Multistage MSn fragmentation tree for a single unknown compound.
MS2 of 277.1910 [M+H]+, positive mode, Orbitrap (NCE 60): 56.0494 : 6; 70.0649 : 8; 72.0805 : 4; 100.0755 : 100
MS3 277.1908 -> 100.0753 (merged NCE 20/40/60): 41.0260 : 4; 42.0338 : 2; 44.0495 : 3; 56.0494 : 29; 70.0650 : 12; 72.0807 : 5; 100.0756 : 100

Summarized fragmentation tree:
C16H25N2O2+ -(C11H15NO)-> C5H10NO+
FORMULA	C16H24N2O2
NAME	Molindone
SMILES	CCc1c(C)[nH]c2c1C(=O)C(CN1CCOCC1)CC2
